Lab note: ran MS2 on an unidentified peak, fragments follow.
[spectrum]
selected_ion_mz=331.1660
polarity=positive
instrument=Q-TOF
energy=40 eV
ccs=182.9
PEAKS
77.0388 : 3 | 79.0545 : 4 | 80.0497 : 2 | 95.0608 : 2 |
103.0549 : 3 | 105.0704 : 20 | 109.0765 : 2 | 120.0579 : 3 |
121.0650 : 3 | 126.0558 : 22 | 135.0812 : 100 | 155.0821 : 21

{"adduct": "[M+H]+", "fragments": "155.0821 C7H11N2O2+; 135.0812 C9H11O+; 126.0558 C6H8NO2+; 120.0579 C8H8O+; 105.0704 C8H9+; 103.0549 C8H7+; 79.0545 C6H7+", "formula": "C18H22N2O4", "rdbe": "9", "smiles": "COc1ccccc1C(C)CC(=O)N1CC(c2cc(CO)on2)C1"}
